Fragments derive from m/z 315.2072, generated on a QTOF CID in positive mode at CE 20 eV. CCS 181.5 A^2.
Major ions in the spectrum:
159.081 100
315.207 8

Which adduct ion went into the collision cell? [M+H]+
From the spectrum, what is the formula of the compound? C19H26N2O2
Molecular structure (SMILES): CNC(=O)CC1CCN(Cc2cc3cc(C)c(C)cc3o2)CC1
